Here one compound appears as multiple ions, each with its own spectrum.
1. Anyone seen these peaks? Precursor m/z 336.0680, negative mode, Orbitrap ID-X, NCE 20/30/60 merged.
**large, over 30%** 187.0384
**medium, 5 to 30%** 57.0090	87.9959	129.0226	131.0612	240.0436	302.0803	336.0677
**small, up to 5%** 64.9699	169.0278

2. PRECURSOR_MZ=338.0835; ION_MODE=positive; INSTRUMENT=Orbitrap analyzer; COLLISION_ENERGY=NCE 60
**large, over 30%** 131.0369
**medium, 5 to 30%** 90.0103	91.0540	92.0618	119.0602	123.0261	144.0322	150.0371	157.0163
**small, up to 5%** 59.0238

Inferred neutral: 337.0753 from 336.0680 as [M-H]-, 337.0762 from 338.0835 as [M+H]+
{"formula": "C14H16ClN5OS", "fragments": "from the [M-H]- precursor, 187.0384 C6H8ClN4O-, 169.0278 C6H6ClN4-, 129.0226 C5H6ClN2-, 57.0090 CHN2O-", "smiles": "N(NC(=S)Nc1ccc(C)cc1)C(=O)c1c(Cl)c(C)nn1C"}
